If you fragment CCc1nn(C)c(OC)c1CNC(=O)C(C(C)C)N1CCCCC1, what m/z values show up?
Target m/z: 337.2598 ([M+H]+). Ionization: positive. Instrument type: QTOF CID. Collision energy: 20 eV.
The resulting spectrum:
>30% | 153.103 [C8H13N2O+]
5-30% | 140.144 [C9H18N+] 197.166 [C11H21N2O+] 337.261 [C18H33N4O2+]
Collision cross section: 187.1
